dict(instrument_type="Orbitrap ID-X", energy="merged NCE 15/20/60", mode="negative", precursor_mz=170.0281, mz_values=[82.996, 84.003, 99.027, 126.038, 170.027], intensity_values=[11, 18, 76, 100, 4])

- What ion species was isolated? [M-H]-
- Based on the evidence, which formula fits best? C7H9NO2S
- Functional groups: carboxylic acid, thiazole
- Molecular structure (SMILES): CC(C)c1ncsc1C(=O)O
- Any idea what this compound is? 4-Isopropylthiazole-5-carboxylic acid
